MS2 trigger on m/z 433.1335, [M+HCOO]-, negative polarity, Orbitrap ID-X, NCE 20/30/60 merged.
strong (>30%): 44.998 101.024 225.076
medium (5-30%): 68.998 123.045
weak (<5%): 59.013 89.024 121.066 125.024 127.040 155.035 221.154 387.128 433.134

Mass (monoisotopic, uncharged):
388.1369
Neutral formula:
C17H24O10
Which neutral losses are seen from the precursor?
CH2O2 (formic acid from the adduct) to 387.128
Are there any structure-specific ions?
59.013 = acetate or sugar cross-ring ion
Which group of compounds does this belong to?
Prenol lipids / Terpene glycosides
NP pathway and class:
Terpenoids / Monoterpenoids / Iridoids monoterpenoids
Proposed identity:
7-Ketologanin
Deduced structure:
C1(=O)CC2C(C(=O)OC)=COC(OC3OC(CO)C(O)C(O)C3O)C2C1C
Detected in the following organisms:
Lonicera caerulea, Lonicera tatarica
